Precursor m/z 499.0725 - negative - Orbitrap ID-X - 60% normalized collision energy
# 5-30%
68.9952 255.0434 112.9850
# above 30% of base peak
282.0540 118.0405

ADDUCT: [M+Cl]-
FORMULA: C22H18Cl2N8
CLASS: Pyrimidines and pyrimidine derivatives
SMILES: Cc1cnc(-c2cnc(NCCNc3ccc(C#N)cn3)nc2-c2ccc(Cl)cc2Cl)[nH]1
